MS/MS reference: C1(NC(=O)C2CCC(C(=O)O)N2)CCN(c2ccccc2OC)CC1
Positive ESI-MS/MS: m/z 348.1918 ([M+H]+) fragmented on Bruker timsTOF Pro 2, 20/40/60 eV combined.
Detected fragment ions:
strong (>30%): 190.1234 348.1929
medium (5-30%): 114.0556 121.0528 136.0765 162.0922
weak (<5%): 68.0506 112.0764 120.0451 134.0608 174.0922 175.0993 188.1077 207.1501 225.1244 302.1872
CCS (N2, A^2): 180.4
